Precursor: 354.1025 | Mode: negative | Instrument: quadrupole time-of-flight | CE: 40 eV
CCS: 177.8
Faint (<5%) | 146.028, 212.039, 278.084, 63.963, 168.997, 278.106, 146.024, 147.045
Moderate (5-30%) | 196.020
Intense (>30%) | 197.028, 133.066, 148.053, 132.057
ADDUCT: [M-H]-
NEUTRAL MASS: 355.1090
FRAGMENTS: 197.028 C9H9O3S-; 146.028 C5H8NO2S-; 133.066 C9H9O-; 132.057 C9H8O-
FORMULA: C16H21NO6S
RDBE: 7
SMILES: C1CN(S(=O)(=O)c2ccc3c(c2)CCCO3)C(COC)(C(=O)O)C1
NAME: 1-(3,4-dihydro-2H-1-benzopyran-6-sulfonyl)-2-(methoxymethyl)pyrrolidine-2-carboxylic acid
